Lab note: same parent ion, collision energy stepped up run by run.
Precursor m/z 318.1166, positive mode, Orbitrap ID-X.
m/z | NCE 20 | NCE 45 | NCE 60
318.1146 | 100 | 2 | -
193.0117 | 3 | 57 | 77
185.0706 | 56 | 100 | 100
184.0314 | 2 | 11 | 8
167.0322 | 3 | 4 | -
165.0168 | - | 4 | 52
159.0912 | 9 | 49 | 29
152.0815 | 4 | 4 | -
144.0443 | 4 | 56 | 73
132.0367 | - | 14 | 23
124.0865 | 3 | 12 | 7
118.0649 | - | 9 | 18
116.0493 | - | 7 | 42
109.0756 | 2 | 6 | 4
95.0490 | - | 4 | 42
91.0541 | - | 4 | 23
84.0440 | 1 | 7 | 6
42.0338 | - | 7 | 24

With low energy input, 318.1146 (C15H14F2N5O+) is the prominent product ion; with high energy input, 185.0706 (C11H9N2O+) is.
{"adduct": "[M+H]+", "fragments": "185.0706 C11H9N2O+; 159.0912 C10H11N2+; 132.0367 C4H4F2N3+", "formula": "C15H13F2N5O", "smiles": "O=C(Nc1cnn(C(F)F)c1)c1cn(-c2ccccc2)nc1C"}
